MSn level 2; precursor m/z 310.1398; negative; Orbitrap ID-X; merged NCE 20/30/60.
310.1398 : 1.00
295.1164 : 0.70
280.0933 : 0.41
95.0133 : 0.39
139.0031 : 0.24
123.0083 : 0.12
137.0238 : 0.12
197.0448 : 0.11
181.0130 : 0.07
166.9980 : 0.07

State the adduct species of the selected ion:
[M-H]-
Mass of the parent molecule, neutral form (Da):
311.1481
What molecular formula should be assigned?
C14H21N3O5
Annotate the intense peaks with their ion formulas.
295.1164 C13H17N3O5-, 280.0933 C12H14N3O5-, 197.0448 C9H9O5-, 137.0238 C7H5O3-
Compound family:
Benzene and substituted derivatives / Benzoic acids and derivatives
Pathway, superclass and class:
Shikimates and Phenylpropanoids > Phenolic acids (C6-C1)
What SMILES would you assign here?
COc1cc(C(=O)OCCCCN=C(N)N)cc(OC)c1O
Structure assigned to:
Leonurine
